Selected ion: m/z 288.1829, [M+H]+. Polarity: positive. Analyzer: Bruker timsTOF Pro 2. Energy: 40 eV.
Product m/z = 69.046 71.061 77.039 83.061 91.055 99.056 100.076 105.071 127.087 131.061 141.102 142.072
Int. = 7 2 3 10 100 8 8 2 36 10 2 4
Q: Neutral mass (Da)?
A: 287.1746
Q: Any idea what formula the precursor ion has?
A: C15H22N5O+
Q: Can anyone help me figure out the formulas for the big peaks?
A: 142.072 C4H8N5O+, 100.076 C5H10NO+, 91.055 C7H7+
Q: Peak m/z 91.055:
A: C7H7+
Q: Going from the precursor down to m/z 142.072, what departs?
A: C11H14
Q: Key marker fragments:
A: 91.055 = benzyl/tropylium, 77.039 = phenyl
Q: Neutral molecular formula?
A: C15H21N5O
Q: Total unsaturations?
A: 8
Q: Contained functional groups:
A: aniline nitrogen; benzene ring
Q: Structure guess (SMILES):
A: c1ccc(CCCn2nnnc2N2CCCOCC2)cc1
